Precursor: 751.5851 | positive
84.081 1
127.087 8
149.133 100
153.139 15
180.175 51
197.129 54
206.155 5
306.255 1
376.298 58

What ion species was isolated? [2M+H]+. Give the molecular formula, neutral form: C22H37N3O2. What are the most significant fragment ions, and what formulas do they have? 376.298 C22H38N3O2+, 197.129 C10H17N2O2+, 149.133 C11H17+. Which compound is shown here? 1-[(adamantan-1-yl)methyl]-1-methyl-3-[1-(2-methylpropanoyl)piperidin-4-yl]urea. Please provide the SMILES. CC(C)C(=O)N1CCC(NC(=O)N(C)CC23CC4CC(CC(C4)C2)C3)CC1. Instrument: Bruker timsTOF Pro 2. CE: 60 eV. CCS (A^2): 283.6.
